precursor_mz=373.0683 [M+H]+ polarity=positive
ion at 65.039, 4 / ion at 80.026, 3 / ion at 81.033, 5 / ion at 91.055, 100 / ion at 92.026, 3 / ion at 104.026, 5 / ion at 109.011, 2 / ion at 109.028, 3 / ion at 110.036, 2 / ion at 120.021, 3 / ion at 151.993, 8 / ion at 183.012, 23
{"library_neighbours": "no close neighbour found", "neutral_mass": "372.0602", "candidate_formulas": "C8H19Cl2FN4O7 (-1.2 ppm), C18H16N2O3S2 (+2.1 ppm), C11H21N2O6PS2 (+8.5 ppm); 178 CHNOPSFCl formulas within 10 ppm", "formula": "C18H16N2O3S2", "name": "N-(3-benzyl-2,3-dihydro-1,3-thiazol-2-ylidene)-2-methanesulfonylbenzamide", "smiles": "CS(=O)(=O)c1ccccc1C(=O)N=c1sccn1Cc1ccccc1", "instrument": "Bruker timsTOF Pro 2", "collision_energy": "60 eV", "ccs": "178.6"}
